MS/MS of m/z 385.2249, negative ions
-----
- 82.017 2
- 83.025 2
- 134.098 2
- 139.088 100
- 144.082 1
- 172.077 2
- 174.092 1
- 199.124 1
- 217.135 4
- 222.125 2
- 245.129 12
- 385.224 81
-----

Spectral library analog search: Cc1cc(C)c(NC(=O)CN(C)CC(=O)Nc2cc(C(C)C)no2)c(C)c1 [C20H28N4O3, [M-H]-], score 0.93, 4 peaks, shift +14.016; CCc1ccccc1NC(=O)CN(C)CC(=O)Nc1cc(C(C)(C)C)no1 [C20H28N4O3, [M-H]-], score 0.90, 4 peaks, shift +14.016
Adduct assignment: [M-H]-
Formula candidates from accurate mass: C21H30N4O3 (+1.0 ppm), C20H34O7 (+4.5 ppm), C21H30F4N2 (-6.0 ppm), C18H34N4O3S (-7.7 ppm); 49 CHNOPSFCl formulas within 10 ppm
Formula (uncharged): C21H30N4O3
Q: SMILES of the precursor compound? Cc1cc(C)c(NC(=O)CN(C)CC(=O)Nc2cc(C(C)(C)C)no2)c(C)c1
Which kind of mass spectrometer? Bruker timsTOF Pro 2
Which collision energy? stepped 20/40/60 eV
Collision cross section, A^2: 203.3
